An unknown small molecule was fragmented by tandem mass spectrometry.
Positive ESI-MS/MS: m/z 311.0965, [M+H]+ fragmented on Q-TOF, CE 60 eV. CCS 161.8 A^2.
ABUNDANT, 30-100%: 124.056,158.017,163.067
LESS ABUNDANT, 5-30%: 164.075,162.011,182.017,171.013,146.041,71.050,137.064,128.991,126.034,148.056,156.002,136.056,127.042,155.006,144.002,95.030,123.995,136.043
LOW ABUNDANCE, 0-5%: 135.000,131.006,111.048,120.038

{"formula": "C15H16ClFN2O2", "groups": "benzene ring; aryl fluoride; aryl chloride", "smiles": "c1(CCc2noc(CC3CCCO3)n2)c(F)cccc1Cl", "name": "3-[2-(2-chloro-6-fluorophenyl)ethyl]-5-[(oxolan-2-yl)methyl]-1,2,4-oxadiazole"}
